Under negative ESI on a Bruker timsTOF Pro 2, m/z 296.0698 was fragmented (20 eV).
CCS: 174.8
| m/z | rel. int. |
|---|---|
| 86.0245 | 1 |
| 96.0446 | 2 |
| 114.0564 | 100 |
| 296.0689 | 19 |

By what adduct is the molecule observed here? [M-H]-
Neutral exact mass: 297.0768
Empirical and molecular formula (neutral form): C14H16ClNO4
SMILES: COc1ccc(CC(=O)NC2(C(=O)O)CCC2)c(Cl)c1
